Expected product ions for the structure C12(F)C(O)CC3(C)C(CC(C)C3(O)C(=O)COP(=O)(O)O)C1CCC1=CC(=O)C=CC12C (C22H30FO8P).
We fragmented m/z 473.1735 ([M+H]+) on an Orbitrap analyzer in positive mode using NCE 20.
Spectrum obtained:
moderate (5-30%): 355.190, 309.185, 295.170, 279.174, 263.143, 239.106, 235.112, 187.075, 185.096, 171.080, 161.096, 156.989, 137.096
major (30-100%): 337.180, 319.169, 301.159, 291.174, 277.159, 237.127, 147.080
